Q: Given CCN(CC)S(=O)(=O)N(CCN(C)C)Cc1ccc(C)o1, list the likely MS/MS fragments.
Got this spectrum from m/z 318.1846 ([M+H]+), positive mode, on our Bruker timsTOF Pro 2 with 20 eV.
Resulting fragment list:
dominant [over 30%]: 95.050,151.055
intermediate [5 to 30%]: 224.143
minor [up to 5%]: 74.097,153.051,245.096,318.184
